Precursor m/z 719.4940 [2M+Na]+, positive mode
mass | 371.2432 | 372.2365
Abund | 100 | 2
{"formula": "C19H32N4O2", "instrument": "Bruker timsTOF Pro 2", "collision_energy": "20 eV", "ccs": "278.1"}
